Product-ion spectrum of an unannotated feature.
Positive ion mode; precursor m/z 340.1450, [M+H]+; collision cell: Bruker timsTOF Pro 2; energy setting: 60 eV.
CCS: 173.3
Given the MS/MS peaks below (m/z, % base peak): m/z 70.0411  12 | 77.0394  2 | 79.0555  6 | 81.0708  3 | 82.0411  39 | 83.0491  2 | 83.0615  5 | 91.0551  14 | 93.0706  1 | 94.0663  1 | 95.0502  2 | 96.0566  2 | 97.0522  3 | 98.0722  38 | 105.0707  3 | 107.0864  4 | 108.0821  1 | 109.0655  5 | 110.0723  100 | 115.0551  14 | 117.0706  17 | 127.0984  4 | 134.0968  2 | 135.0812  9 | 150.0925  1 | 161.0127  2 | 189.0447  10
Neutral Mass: 339.1365
Precursor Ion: C14H22N5O3S+
Fragments: 135.0812 C9H11O+, 117.0706 C9H9+, 115.0551 C9H7+, 110.0723 C5H8N3+, 98.0722 C4H8N3+, 91.0551 C7H7+, 82.0411 C3H4N3+, 70.0411 C2H4N3+
Formula: C14H21N5O3S
Groups: sulfonamide; pyrrolidine; furan
Smiles: CCn1cnnc1CNS(=O)(=O)N1CCCC1c1ccc(C)o1
